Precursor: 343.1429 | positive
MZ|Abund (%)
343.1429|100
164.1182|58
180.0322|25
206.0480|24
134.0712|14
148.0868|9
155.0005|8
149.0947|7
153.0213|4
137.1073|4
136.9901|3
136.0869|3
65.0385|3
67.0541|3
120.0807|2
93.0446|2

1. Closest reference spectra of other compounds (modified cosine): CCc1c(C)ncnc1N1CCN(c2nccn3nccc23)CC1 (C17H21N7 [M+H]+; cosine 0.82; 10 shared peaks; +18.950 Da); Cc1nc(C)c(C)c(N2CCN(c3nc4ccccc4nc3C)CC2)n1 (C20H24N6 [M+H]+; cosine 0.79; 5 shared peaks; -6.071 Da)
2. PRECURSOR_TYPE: [M+H]+
3. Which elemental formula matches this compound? C17H19ClN6
4. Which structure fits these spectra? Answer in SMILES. CCc1c(C)ncnc1N1CCN(c2ncc(C#N)cc2Cl)CC1
5. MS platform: Orbitrap ID-X, MSn scans merged into one pseudo-MS2
6. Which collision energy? merged NCE 15/20/40/45/60
